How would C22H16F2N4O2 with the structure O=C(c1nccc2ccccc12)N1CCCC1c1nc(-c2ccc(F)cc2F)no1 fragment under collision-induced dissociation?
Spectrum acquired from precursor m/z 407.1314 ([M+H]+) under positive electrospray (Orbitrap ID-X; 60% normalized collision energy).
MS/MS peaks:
mass_to_charge = [128.0493, 146.0598, 174.0550, 225.1024]
y = [6, 100, 11, 3]
assignment = ["C9H6N+", "", "", "C14H13N2O+"]
